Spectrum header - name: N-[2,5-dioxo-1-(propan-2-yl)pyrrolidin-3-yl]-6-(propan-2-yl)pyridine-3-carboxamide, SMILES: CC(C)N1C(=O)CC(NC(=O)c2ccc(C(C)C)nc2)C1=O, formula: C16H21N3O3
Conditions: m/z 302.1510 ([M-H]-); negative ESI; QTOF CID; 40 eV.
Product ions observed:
120.082 100 C8H10N-
189.104 69 C11H13N2O-
145.077 39 C9H9N2-
163.087 16 C9H11N2O-
175.088 14 C10H11N2O-
162.093 13 C10H12NO-
217.098 10 C12H13N2O2-
117.046 9 C7H5N2-
138.057 2 C7H8NO2-
187.088 2 C11H11N2O-
